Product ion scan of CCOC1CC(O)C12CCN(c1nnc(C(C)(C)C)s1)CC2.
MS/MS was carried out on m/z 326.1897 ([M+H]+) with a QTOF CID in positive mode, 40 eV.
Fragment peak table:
over 30%:
170.0752 [C7H12N3S+] 326.1901 [C16H28N3O2S+] 254.1325 [C12H20N3OS+]
5 to 30%:
141.0486 [C6H9N2S+] 280.1483 [C14H22N3OS+] 252.1530 [C13H22N3S+] 282.1613 [C14H24N3OS+] 236.1219 [C12H18N3S+] 262.1376 [C14H20N3S+] 158.0755 [C6H12N3S+] 105.0703 [C8H9+] 184.0912 [C8H14N3S+]
up to 5%:
265.1238 239.1086 93.0701 [C7H9+] 114.0126 [C3H4N3S+] 308.1791 [C16H26N3OS+] 256.1295 196.0906 [C9H14N3S+]
